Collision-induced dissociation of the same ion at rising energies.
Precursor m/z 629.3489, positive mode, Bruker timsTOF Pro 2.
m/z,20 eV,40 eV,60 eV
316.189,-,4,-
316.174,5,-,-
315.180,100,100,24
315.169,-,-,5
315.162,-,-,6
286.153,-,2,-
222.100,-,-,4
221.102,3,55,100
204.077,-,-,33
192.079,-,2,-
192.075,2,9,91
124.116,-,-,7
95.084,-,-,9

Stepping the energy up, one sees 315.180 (C15H22F3N4+) lose its lead to 221.102 (C8H12F3N4+).
Precursor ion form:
[2M+H]+
Which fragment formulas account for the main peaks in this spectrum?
315.180 C15H22F3N4+; 221.102 C8H12F3N4+; 192.075 C7H9F3N3+
State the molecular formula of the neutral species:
C15H21F3N4
Q: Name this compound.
N-{[6-(trifluoromethyl)-5H,6H,7H,8H-[1,2,4]triazolo[4,3-a]pyridin-3-yl]methyl}spiro[2.4]heptan-4-amine
Identify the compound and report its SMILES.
FC(F)(F)C1CCc2nnc(CNC3CCCC34CC4)n2C1
